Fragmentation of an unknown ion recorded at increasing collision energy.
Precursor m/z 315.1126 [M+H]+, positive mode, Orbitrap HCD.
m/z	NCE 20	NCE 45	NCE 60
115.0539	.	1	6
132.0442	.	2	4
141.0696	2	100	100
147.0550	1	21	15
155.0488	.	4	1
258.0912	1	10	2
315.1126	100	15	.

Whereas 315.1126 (C20H15N2O2+) is the most intense fragment under gentle conditions, 141.0696 (C11H9+) prevails under harsh ones.
1. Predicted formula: C20H14N2O2
2. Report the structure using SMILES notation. O=C(Cn1cnc2ccccc2c1=O)c1ccc2ccccc2c1
